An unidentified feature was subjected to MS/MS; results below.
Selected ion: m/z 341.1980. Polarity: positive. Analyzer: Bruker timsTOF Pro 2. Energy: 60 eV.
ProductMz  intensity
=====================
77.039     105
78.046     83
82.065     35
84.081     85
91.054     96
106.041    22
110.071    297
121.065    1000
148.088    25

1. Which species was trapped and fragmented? [M+H]+
2. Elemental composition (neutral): C19H24N4O2
3. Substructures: amide; methoxy; aniline nitrogen; benzene ring; piperidine
4. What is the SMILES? COc1ccc(CC(=O)N2CCC(Nc3ccc(C)nn3)CC2)cc1
5. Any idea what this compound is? 2-(4-methoxyphenyl)-1-{4-[(6-methylpyridazin-3-yl)amino]piperidin-1-yl}ethan-1-one
